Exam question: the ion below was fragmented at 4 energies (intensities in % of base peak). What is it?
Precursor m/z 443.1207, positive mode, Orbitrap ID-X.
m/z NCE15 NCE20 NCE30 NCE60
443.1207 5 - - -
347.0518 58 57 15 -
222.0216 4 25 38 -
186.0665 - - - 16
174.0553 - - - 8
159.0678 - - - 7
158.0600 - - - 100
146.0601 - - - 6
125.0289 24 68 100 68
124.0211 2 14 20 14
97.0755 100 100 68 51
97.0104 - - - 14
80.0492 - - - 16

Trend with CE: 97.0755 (C5H9N2+) dominant early, 158.0600 (C10H8NO+) dominant late.
Adduct	[M+H]+
Fragments	347.0518 C16H15N2O3S2+; 222.0216 C10H8NO3S+; 158.0600 C10H8NO+; 125.0289 C6H7NS+; 124.0211 C6H6NS+; 97.0755 C5H9N2+; 97.0104 C5H5S+; 80.0492 C5H6N+
Formula	C21H22N4O3S2
Smiles	Cc1cc(C)n(C(CNS(=O)(=O)c2ccc(-c3coc(C)n3)cc2)c2cccs2)n1
